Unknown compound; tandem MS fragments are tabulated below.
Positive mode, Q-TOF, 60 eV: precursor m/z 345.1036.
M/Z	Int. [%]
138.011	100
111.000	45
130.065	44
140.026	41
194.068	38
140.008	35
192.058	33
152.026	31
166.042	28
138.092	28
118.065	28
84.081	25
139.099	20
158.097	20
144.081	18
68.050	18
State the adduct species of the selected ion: [M+H]+. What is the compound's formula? C15H21ClN2O3S. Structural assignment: C1(NC(=O)C(C)S(C)(=O)=O)CCCN(c2ccccc2Cl)C1.
